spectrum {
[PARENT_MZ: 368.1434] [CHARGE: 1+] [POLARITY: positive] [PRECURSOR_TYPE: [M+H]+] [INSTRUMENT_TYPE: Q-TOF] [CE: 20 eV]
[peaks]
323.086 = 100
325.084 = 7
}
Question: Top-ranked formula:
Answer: C20H21N3O2S
Question: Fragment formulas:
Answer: 323.086 C18H15N2O2S+
Question: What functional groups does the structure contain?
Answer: amide; thioether; benzene ring; pyrimidine
Question: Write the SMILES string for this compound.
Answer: c1(C)ccc(-n2c(SC(C)C(=O)N(C)C)nc3ccccc3c2=O)cc1
